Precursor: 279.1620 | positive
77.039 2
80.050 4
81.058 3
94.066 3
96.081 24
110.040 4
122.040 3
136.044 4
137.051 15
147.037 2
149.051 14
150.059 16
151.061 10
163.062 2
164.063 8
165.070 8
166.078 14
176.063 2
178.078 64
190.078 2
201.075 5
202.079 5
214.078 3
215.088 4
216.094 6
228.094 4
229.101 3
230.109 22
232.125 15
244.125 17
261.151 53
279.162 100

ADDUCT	[M+H]+
FORMULA	C14H19FN4O
SMILES	Cn1c(N2CCC(O)(CN)CC2)nc2ccc(F)cc21
INSTRUMENT	Bruker timsTOF Pro 2
COLLISION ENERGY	stepped 20/40/60 eV
CCS	162.8
